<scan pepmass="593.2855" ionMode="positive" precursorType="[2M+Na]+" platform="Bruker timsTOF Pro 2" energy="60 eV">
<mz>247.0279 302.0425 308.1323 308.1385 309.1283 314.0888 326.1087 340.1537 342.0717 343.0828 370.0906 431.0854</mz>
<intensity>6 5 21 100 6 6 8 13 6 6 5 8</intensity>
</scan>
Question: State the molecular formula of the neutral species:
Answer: C16H19N3O2
Question: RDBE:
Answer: 9
Question: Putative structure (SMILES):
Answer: CCc1cc(C(=O)N2CC(C)Oc3cc(C)ccc32)[nH]n1
